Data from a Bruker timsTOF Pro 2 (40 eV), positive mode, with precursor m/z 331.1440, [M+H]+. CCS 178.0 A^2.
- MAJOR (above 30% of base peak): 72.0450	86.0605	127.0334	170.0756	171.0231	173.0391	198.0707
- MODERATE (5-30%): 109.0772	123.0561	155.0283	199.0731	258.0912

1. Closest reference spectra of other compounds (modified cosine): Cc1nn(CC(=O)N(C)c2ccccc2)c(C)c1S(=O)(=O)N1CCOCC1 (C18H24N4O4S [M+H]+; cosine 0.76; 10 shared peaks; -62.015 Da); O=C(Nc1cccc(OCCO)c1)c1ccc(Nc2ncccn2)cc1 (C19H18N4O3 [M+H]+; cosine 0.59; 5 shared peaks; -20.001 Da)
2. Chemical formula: C13H22N4O4S
3. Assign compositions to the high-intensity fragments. 198.0707 C8H12N3OS+; 173.0391 C6H9N2O2S+; 171.0231 C6H7N2O2S+; 170.0756 C7H12N3S+; 127.0334 C5H7N2S+; 109.0772 C6H9N2+; 86.0605 C4H8NO+; 72.0450 C3H6NO+
4. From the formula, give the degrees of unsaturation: 5
5. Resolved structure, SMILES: Cc1nn(CC(=O)N(C)C)c(C)c1S(=O)(=O)N1CCOCC1
